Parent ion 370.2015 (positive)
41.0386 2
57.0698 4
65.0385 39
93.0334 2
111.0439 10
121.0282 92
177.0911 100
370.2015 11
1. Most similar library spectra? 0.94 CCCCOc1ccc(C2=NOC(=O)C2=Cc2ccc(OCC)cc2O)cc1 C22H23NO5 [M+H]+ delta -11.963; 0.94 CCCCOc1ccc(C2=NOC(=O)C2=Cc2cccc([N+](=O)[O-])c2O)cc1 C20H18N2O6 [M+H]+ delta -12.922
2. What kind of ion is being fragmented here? [M+H]+
3. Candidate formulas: C13H29FN5O4P (+0.3 ppm), C22H27NO4 (+0.6 ppm), C12H25F2N7O4 (+1.7 ppm), C16H28N5O3P (+3.4 ppm); 22 CHNOPSFCl formulas within 5 ppm
4. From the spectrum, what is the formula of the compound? C22H27NO4
5. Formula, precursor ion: C22H28NO4+
6. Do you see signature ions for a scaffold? 57.0698 = butyl cation
7. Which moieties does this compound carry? amide, benzene ring
8. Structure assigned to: 4-butoxy-N-[2-(tetrahydro-2-furanylmethoxy)phenyl]benzamide
9. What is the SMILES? C(Oc1ccccc1NC(=O)c1ccc(OCCCC)cc1)C1CCCO1
10. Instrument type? Orbitrap ID-X, MSn scans merged into one pseudo-MS2
11. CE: merged NCE 15/20/40/60
